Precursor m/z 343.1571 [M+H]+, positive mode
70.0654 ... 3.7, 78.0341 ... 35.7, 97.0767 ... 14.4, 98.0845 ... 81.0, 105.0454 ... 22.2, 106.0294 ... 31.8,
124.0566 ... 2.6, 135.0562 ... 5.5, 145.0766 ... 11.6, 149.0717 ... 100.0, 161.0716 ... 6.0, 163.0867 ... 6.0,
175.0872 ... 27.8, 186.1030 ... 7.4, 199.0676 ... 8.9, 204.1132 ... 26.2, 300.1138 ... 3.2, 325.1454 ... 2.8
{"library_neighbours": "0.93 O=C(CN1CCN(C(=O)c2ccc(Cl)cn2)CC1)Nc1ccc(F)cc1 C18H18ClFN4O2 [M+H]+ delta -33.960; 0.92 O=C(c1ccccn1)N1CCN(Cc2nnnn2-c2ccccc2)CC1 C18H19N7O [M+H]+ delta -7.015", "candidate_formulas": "C18H19FN4O2 (+1.8 ppm), C18H22N4OS (-4.7 ppm), C11H24F2N6S2 (+7.7 ppm); 56 CHNOPSFCl formulas within 10 ppm", "formula": "C18H19FN4O2", "fragments": "204.1132 C11H14N3O+, 145.0766 C9H9N2+, 98.0845 C5H10N2+, 97.0767 C5H9N2+, 78.0341 C5H4N+", "smiles": "O=C(CN1CCN(C(=O)c2ccccn2)CC1)Nc1ccc(F)cc1", "instrument": "Bruker timsTOF Pro 2", "collision_energy": "40 eV", "ccs": "182.9"}
